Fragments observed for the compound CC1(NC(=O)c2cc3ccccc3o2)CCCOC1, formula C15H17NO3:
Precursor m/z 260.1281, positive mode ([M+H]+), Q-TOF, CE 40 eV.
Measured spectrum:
large: 145.0290 [C9H5O2+]
medium: 89.0388 [C7H5+] 91.0546 [C7H7+] 99.0807 [C6H11O+] 119.0495 [C8H7O+] 144.0448 [C9H6NO+] 162.0556 [C9H8NO2+]
small: 79.0543 [C6H7+] 81.0698 [C6H9+]
